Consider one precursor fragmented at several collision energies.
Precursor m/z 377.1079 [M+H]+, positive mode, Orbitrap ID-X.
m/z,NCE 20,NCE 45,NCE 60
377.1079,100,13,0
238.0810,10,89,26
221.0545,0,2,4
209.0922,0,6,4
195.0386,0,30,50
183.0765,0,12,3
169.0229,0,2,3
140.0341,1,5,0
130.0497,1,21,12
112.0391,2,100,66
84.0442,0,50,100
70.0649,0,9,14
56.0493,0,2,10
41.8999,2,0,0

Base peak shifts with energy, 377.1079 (C17H18FN4O3S+) first, then 84.0442 (C4H6NO+) at the top of the ramp.
Q: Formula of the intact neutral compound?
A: C17H17FN4O3S
Q: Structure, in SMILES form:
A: O=C(CN1C(=O)CCC1=O)N1CCN(c2nc3c(F)cccc3s2)CC1
